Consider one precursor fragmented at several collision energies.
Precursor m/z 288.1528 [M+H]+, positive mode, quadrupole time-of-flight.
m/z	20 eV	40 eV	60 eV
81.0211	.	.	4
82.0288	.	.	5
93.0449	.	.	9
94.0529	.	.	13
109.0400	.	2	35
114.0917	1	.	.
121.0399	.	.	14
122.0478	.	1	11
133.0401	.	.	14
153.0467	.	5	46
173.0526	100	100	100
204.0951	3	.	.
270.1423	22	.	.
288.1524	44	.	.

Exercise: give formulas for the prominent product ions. 270.1423 C13H18F2N3O+, 173.0526 C7H7F2N2O+, 133.0401 C7H5N2O+, 122.0478 C6H6N2O+, 121.0399 C6H5N2O+, 109.0400 C5H5N2O+, 94.0529 C5H6N2+. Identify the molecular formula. C13H19F2N3O2. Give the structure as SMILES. Cc1nn(CC(F)F)cc1C(=O)N(C)C1CCCC1O.
